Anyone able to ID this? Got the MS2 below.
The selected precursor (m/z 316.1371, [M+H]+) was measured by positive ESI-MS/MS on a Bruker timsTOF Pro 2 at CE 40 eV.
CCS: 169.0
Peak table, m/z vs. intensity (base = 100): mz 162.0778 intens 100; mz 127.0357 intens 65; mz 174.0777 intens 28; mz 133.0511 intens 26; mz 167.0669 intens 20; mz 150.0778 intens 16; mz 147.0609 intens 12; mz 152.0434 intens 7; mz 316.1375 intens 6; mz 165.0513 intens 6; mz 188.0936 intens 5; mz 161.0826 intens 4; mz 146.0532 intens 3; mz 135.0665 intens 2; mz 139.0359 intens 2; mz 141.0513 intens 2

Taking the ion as [M+H]+, the neutral mass is 316.1371 - 1.0073 = 315.1298 Da.
Mass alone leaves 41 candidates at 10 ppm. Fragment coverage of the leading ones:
C16H15F2N5 +0.9 ppm, 100%
C13H16F3N5O -2.8 ppm, 100%
C13H19F2N5S -9.8 ppm, 100%
Candidate C16H15F2N5 preferred (+0.9 ppm, RDBE 11); candidates such as C13H16F3N5O achieve the same coverage only with more heteroatom kinds.
Sub-formulas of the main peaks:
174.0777 C8H8N5+, loss of C8H8F2
167.0669 C10H9F2+, loss of C6H7N5
162.0778 C7H8N5+, loss of C9H8F2
150.0778 C6H8N5+, loss of C10H8F2
147.0609 C10H8F+, loss of C6H8FN5
133.0511 C6H5N4+, loss of C10H11F2N
127.0357 C7H5F2+, loss of C9H11N5
Each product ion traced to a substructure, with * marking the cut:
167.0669 *CC(C*)Cc1ccc(F)c(F)c1
150.0778 *N(*)c1ncnc2c1cnn2C
133.0511 *c1ncnc2c1cnn2C
127.0357 *Cc1ccc(F)c(F)c1
The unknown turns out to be 3-[(3,4-difluorophenyl)methyl]-1-{1-methyl-1H-pyrazolo[3,4-d]pyrimidin-4-yl}azetidine; its formula is C16H15F2N5 and its SMILES is Cn1ncc2c(N3CC(Cc4ccc(F)c(F)c4)C3)ncnc21.
